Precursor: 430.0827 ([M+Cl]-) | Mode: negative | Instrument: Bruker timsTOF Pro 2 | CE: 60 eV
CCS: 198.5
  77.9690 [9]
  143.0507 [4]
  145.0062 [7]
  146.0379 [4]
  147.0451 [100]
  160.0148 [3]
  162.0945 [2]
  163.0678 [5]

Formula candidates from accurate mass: C13H22F5N3OS2 (+2.2 ppm), C17H21N3O6S (-4.6 ppm), C13H20F2N5O5P (-9.4 ppm); 157 CHNOPSFCl formulas within 10 ppm. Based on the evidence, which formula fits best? C17H21N3O6S. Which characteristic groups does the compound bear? carboxylic acid, methoxy, sulfonamide, benzene ring, pyrazole. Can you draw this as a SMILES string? COc1cc2c(cc1OC)C(CC(=O)O)N(S(=O)(=O)c1ccnn1C)CC2.
